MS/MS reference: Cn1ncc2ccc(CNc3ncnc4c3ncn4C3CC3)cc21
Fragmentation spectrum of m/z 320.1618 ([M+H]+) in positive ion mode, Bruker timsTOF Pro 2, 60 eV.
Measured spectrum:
30-100% at m/z 145.0769.
5-30% at m/z 91.0554 / 115.0555 / 117.0584 / 118.0658 / 144.0695.
0-5% at m/z 77.0399 / 89.0396 / 102.0472 / 104.0503 / 143.0614.
Ion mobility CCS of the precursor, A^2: 178.1
